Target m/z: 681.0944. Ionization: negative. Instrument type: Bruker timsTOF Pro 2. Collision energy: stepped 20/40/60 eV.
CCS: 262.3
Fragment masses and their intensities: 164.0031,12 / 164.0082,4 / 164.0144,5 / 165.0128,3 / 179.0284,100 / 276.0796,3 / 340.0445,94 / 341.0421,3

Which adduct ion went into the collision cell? [2M-H]-. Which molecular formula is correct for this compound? C13H15N3O4S2. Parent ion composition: C26H29N6O8S4-. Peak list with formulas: 179.0284 C8H7N2OS-. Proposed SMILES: O(C)c1ccc2nc(NC(=O)NC3CCS(=O)(=O)C3)sc2c1.
